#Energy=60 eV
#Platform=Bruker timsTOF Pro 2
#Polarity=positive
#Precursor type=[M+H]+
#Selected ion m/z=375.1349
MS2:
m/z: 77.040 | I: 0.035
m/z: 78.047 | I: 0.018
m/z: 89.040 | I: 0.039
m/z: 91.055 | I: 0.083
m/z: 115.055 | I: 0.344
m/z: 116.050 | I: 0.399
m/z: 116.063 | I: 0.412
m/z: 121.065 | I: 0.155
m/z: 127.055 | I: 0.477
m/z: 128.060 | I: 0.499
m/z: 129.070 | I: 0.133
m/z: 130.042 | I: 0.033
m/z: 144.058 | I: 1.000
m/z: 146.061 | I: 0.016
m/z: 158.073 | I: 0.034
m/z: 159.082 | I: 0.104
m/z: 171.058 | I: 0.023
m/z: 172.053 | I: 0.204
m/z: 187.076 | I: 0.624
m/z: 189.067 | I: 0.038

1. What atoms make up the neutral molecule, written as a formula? C22H18N2O4
2. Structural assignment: c1coc(C(NC(=O)c2cc(O)nc3ccccc23)c2ccc(OC)cc2)c1
